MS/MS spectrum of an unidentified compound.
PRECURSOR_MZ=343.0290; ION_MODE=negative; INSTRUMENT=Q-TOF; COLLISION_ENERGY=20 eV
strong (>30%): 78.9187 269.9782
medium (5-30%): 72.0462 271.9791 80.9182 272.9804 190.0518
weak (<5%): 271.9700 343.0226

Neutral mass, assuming [M-H]-: 343.0290 + 1.0073 = 344.0363 Da.
The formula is C13H17BrN2O4 (-2.6 ppm, RDBE 6).
Taking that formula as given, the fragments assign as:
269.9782 C10H9BrNO3-, loss of C3H7NO
190.0518 C10H8NO3-, loss of C3H8BrNO
78.9187 Br-, loss of C13H16N2O4; bromide
72.0462 C3H6NO-, loss of C10H10BrNO3
Suggested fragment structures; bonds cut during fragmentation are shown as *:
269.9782 *C1(O)CCCN(C(=O)c2coc(Br)c2)C1
190.0518 *c1cc(C(=O)N2CCCC(*)(O)C2)co1
72.0462 *CC(=O)NC
Annotated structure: 2-[1-(5-bromofuran-3-carbonyl)-3-hydroxypiperidin-3-yl]-N-methylacetamide (C13H17BrN2O4), C(C(=O)NC)C1(O)CCCN(C(=O)c2coc(Br)c2)C1
